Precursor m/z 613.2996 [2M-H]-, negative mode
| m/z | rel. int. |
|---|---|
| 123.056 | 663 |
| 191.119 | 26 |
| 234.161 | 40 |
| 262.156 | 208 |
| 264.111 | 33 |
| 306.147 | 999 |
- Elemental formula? C15H21N3O4
- Which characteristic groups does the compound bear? carboxylic acid; amide; piperidine
- Molecular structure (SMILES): CCn1nc(C(=O)N2CCCCC2CCC(=O)O)ccc1=O
- Which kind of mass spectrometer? Bruker timsTOF Pro 2
- Collision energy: 60 eV
- CCS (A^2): 239.3
